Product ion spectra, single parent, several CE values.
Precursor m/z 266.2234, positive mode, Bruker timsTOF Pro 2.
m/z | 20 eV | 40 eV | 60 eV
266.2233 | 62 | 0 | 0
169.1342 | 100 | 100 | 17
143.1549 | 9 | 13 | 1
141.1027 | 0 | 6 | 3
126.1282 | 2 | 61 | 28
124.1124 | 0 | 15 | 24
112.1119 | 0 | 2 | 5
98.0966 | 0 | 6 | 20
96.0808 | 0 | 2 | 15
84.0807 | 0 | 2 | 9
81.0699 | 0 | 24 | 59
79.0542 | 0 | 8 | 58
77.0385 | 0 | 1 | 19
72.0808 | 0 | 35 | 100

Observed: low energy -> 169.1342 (C9H17N2O+) base peak; high energy -> 72.0808 (C4H10N+) base peak.
Adduct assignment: [M+H]+. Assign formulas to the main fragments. 169.1342 C9H17N2O+; 143.1549 C8H19N2+; 126.1282 C8H16N+; 124.1124 C8H14N+; 98.0966 C6H12N+; 96.0808 C6H10N+; 81.0699 C6H9+; 79.0542 C6H7+. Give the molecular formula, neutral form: C15H27N3O. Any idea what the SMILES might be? CCN1CCCC(CNC(=O)NC2C=CCCC2)C1.
